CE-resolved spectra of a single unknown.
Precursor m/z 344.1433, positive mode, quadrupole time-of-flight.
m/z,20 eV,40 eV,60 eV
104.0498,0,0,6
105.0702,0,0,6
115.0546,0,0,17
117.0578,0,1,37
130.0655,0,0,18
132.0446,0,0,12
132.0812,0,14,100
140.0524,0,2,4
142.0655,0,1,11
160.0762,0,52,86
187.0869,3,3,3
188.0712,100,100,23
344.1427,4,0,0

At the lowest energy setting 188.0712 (C11H10NO2+) is the base peak; at the highest, 132.0812 (C9H10N+) is.
1. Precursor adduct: [M+H]+
2. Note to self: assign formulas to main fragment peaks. 188.0712 C11H10NO2+; 160.0762 C10H10NO+; 142.0655 C10H8N+; 132.0812 C9H10N+; 132.0446 C8H6NO+; 130.0655 C9H8N+; 117.0578 C8H7N+; 115.0546 C9H7+
3. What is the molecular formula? C18H21N3O2S
4. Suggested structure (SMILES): C1CC(=O)N(c2ccccc2C(=O)NC(CC)c2nc(C)cs2)C1
